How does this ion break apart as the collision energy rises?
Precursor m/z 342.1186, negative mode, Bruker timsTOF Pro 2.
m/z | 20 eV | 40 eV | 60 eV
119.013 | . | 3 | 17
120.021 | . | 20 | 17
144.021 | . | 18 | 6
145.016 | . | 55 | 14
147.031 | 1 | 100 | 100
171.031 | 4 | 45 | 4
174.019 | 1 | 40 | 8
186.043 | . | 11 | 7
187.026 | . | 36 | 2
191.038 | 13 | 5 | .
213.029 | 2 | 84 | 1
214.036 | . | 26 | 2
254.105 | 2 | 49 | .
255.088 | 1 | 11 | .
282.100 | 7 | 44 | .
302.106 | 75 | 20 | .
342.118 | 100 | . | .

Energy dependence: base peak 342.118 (C14H15F3N5O2-) at low CE -> 147.031 (C6H3N4O-) at high CE.
Question: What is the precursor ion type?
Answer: [M-H]-
Question: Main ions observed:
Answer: 302.106 C14H13FN5O2-; 282.100 C14H12N5O2-; 255.088 C13H11N4O2-; 254.105 C13H12N5O-; 187.026 C8H3N4O2-; 147.031 C6H3N4O-; 120.021 C5H2N3O-
Question: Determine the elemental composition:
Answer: C14H16F3N5O2
Question: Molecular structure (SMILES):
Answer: C(F)(F)(F)CN(C(=O)Cn1[nH]cc2c(=O)ncnc1-2)C1CCCC1
